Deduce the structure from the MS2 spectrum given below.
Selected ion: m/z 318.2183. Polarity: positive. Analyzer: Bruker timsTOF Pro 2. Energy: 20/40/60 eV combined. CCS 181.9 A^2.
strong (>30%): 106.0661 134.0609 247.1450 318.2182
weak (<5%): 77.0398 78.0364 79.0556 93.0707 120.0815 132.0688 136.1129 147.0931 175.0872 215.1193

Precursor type [M+H]+; M(neutral) = 318.2183 - 1.0073 = 317.2110 Da.
Only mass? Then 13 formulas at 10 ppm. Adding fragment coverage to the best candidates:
C11H27N9S 0.0 ppm, 79%
C18H27N3O2 +2.2 ppm, 99%
C11H24FN9O +7.1 ppm, 81%
C16H26F3N3 +9.9 ppm, 78%
Given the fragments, C18H27N3O2 is the most plausible formula (+2.2 ppm; RDBE 7).
With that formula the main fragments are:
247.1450 C14H19N2O2+, loss of pyrrolidine (C4H9N)
134.0609 C8H8NO+, loss of C10H20N2O
120.0815 C8H10N+, loss of C10H18N2O2
106.0661 C7H8N+, loss of C11H20N2O2
79.0556 C6H7+, loss of C12H21N3O2
77.0398 C6H5+, loss of C12H23N3O2
Observed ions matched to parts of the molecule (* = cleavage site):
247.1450 *CC1CC(OC)CN1C(=O)c1cncc(CC)c1
134.0609 *C(=O)c1cncc(CC)c1
106.0661 *c1cncc(CC)c1
In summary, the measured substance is CCc1cncc(C(=O)N2CC(OC)CC2CN2CCCC2)c1, of composition C18H27N3O2.
Stereochemistry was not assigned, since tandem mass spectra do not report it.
